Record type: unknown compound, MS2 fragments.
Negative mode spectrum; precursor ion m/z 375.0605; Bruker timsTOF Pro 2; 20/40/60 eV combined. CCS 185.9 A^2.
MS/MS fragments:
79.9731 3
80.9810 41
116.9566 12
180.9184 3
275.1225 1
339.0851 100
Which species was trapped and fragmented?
[M-H]-
Formula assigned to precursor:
C15H20ClN2O3S2-
What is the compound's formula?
C15H21ClN2O3S2
Which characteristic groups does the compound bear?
amide; sulfonamide; thiophene; aryl chloride
SMILES:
s1c(Cl)ccc1S(=O)(=O)N(C)CC(=O)NCCC1=CCCCC1
So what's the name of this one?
N-[2-(cyclohex-1-en-1-yl)ethyl]-2-(N-methyl-5-chlorothiophene-2-sulfonamido)acetamide
